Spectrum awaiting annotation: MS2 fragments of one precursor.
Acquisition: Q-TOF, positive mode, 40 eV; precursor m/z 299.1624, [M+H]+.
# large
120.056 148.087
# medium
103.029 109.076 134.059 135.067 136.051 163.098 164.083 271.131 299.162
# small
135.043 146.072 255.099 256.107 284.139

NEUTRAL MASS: 298.1542
PRECURSOR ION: C15H19N6O+
FRAGMENTS: 271.131 C13H15N6O+; 163.098 C8H11N4+; 148.087 C8H10N3+; 135.067 C6H7N4+; 120.056 C6H6N3+; 109.076 C6H9N2+; 103.029 C6H3N2+
NEUTRAL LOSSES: C2H4 (ethylene) to 271.131
FORMULA: C15H18N6O
RDBE: 10
GROUPS: aniline nitrogen, pyridine, pyrazole
SMILES: n1cc(C(C)c2nc(-c3ccc(NCC)nc3)no2)cn1C
